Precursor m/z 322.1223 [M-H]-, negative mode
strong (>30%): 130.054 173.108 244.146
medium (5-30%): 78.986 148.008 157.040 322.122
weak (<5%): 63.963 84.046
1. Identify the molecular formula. C15H21N3O3S
2. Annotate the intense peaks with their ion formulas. 244.146 C14H18N3O-, 173.108 C11H13N2-, 157.040 C9H5N2O-, 148.008 C4H6NO3S-, 130.054 C8H6N2-
3. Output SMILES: CCCn1ccc2ccc(NC(=O)CN(C)S(C)(=O)=O)cc21
4. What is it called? 2-(N-methylmethanesulfonamido)-N-(1-propyl-1H-indol-6-yl)acetamide
5. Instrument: Bruker timsTOF Pro 2
6. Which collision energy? stepped 20/40/60 eV
7. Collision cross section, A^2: 189.8
